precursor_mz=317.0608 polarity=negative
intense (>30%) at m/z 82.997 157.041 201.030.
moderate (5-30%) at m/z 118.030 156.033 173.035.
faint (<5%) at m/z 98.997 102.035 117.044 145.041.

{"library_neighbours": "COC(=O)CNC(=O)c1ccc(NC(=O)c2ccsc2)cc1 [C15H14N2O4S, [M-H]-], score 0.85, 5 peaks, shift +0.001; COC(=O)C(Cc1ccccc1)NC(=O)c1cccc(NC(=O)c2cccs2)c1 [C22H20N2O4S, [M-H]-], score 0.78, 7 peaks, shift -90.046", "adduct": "[M-H]-", "formula": "C15H14N2O4S", "precursor_ion": "C15H13N2O4S-", "fragments": "201.030 C10H5N2O3-; 173.035 C9H5N2O2-; 157.041 C9H5N2O-; 118.030 C7H4NO-; 82.997 C4H3S-", "smiles": "C(=O)(CNC(=O)c1cccc(NC(=O)c2cccs2)c1)OC", "instrument": "Bruker timsTOF Pro 2", "collision_energy": "40 eV", "ccs": "177.2"}
